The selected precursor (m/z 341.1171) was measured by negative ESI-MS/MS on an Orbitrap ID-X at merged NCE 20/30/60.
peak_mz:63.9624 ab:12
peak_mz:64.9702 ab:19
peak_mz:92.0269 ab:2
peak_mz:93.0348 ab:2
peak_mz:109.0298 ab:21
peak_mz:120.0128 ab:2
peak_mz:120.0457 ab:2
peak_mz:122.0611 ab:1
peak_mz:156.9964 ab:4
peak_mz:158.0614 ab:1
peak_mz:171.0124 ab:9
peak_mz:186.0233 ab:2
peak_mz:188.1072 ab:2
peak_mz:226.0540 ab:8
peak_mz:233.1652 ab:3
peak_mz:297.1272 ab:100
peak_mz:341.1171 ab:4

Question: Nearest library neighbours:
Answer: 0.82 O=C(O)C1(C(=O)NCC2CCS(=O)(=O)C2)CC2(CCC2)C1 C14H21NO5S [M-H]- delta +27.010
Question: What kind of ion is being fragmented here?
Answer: [M-H]-
Question: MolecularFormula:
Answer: C15H22N2O5S
Question: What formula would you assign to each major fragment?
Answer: 297.1272 C14H21N2O3S-, 226.0540 C10H12NO3S-, 171.0124 C7H7O3S-, 156.9964 C6H5O3S-, 109.0298 C6H5O2-, 64.9702 HO2S-, 63.9624 O2S-
Question: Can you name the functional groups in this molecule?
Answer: carboxylic acid; methoxy; tertiary amine; sulfonamide; benzene ring
Question: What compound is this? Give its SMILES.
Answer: N(CC1CC(N(C)C)C1)S(=O)(=O)c1cc(OC)ccc1C(=O)O
